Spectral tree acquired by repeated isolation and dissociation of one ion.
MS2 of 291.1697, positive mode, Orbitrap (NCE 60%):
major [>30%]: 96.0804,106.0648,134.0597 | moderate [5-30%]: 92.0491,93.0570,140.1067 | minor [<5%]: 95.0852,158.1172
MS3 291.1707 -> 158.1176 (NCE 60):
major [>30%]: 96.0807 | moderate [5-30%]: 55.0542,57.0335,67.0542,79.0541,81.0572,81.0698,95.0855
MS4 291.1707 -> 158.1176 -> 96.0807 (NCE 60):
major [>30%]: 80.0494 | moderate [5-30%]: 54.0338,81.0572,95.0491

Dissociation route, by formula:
C16H23N2O3+ -(C8H7NO)-> C8H16NO2+ -(C2H6O2)-> C6H10N+
Q: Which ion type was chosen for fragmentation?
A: [M+H]+
Q: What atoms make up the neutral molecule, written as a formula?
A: C16H22N2O3
Q: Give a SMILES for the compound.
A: OC(=O)CCC1CCCN(C(=O)CCc2cccnc2)C1
